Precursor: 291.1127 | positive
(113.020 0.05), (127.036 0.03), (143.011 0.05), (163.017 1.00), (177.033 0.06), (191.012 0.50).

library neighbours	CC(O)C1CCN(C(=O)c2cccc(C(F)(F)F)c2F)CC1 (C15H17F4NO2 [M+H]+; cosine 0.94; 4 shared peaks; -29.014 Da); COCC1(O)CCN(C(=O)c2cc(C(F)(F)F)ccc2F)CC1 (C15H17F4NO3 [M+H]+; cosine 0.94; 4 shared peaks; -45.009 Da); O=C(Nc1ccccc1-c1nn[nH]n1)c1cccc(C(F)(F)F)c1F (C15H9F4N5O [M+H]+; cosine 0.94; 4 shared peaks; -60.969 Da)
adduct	[M+H]+
candidate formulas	C9H16FN6O2P (-0.7 ppm), C8H12F2N8O2 (+1.0 ppm), C8H20F2N4OS2 (+2.6 ppm), C13H14F4N2O (+4.1 ppm), C16H13F3N2 (+8.1 ppm); 40 CHNOPSFCl formulas within 10 ppm
formula	C13H14F4N2O
precursor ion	C13H15F4N2O+
rdbe	6
smiles	N1(C(=O)c2cccc(C(F)(F)F)c2F)CCCC1CN
instrument	Bruker timsTOF Pro 2
collision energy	60 eV
